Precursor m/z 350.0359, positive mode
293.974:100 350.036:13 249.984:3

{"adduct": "[M+H]+", "neutral_mass": "349.0287", "formula": "C11H16IN3O2", "fragments": "293.974 C7H9IN3O2+", "smiles": "CC(C)(C)OC(=O)N1CCc2nc(I)[nH]c2C1", "instrument": "Orbitrap ID-X", "collision_energy": "NCE 15%"}
